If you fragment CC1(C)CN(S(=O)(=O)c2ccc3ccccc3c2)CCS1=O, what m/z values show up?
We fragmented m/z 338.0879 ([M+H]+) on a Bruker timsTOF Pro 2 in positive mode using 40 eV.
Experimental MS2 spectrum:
BIG PEAKS, over 30%	84.082 [C5H10N+] / 127.055 [C10H7+]
MID-SIZE PEAKS, 5 to 30%	77.006 [C2H5OS+] / 147.072 [C6H13NOS+] / 155.062 / 175.022 [C10H7OS+] / 191.017 [C10H7O2S+]
SMALL PEAKS, up to 5%	99.105 [C6H13N+] / 145.065 / 167.087 / 182.108
